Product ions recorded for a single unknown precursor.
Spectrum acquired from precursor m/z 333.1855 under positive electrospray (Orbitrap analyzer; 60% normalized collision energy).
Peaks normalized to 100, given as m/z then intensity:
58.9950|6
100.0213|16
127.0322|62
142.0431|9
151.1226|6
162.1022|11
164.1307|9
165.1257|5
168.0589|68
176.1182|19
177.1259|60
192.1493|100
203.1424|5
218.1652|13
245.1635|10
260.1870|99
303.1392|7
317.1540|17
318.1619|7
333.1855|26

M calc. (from [M+H]+): 333.1855 - 1.0073 = 332.1782 Da
Note: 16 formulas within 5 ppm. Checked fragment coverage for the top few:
C16H24N6S -0.3 ppm, 99%
C15H26ClFN4O +0.9 ppm, 65%
C14H26FN4O2P +1.5 ppm, 61%
C13H25FN6OS -3.7 ppm, 75%
Scoring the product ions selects C16H24N6S (mass error -0.3 ppm, RDBE 8).
MS2 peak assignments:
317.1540 C15H21N6S+, loss of CH4
218.1652 C13H20N3+, loss of C3H5N3S
192.1493 C11H18N3+, loss of C5H7N3S
177.1259 C10H15N3+, loss of C6H10N3S
176.1182 C10H14N3+, loss of C6H11N3S
168.0589 C7H10N3S+, loss of C9H15N3
162.1022 C9H12N3+, loss of C7H13N3S
142.0431 C5H8N3S+, loss of C11H17N3
127.0322 C5H7N2S+, loss of C11H18N4
Output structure Cc1nc(N2CCN(c3nc(C)ns3)CC2)cc(C(C)(C)C)n1, formula C16H24N6S.
